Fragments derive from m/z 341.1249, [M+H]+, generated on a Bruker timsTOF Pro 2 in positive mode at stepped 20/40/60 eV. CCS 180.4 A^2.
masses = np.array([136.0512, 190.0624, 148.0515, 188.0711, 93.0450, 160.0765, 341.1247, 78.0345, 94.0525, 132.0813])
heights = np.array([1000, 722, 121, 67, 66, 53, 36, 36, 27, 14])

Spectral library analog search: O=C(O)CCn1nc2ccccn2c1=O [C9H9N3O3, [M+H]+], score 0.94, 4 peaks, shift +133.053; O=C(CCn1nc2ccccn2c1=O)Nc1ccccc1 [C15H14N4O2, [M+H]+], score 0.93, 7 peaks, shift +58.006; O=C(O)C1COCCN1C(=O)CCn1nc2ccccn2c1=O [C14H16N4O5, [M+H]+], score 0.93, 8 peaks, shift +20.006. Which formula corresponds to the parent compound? C17H16N4O4. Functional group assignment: carboxylic acid, amide, benzene ring, pyridine. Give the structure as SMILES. O=C(O)Cc1cccc(NC(=O)CCn2nc3ccccn3c2=O)c1.
